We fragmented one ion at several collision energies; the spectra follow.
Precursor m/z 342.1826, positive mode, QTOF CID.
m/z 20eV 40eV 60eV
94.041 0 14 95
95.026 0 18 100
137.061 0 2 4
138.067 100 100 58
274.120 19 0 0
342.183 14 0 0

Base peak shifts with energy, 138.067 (C6H8N3O+) first, then 95.026 (C4H3N2O+) at the top of the ramp.
Which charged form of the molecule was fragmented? [M+H]+. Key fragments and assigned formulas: 274.120 C14H16N3O3+, 138.067 C6H8N3O+, 95.026 C4H3N2O+, 94.041 C4H4N3+. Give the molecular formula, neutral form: C19H23N3O3. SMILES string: COc1ccc2c(c1)OCCN(C(=O)c1ccnn1C1CCCC1)C2.
